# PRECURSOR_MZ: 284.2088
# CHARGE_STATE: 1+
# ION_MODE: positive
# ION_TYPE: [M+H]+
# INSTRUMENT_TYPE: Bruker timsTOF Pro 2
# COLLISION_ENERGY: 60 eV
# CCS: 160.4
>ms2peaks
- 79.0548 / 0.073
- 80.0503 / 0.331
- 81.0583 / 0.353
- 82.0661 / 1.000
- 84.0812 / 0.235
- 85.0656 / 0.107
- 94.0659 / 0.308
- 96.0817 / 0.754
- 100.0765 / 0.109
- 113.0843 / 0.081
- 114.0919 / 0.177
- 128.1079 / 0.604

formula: C13H25N5O2
fragments: 128.1079 C7H14NO+; 96.0817 C6H10N+; 82.0661 C5H8N+
rdbe: 4
groups: methoxy; tertiary amine; pyrrolidine
smiles: COC1CC(CN(C)Cc2nc(N(C)C)no2)N(C)C1
